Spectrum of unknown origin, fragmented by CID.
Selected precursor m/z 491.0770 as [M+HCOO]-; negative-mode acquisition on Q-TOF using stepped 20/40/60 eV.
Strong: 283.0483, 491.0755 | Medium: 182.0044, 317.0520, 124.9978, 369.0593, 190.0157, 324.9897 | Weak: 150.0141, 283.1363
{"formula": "C16H14F4N6O3S", "smiles": "O=S(=O)(c1cnnn1C)N1CCC(c2nc(-c3ccc(F)cc3)no2)(C(F)(F)F)C1"}
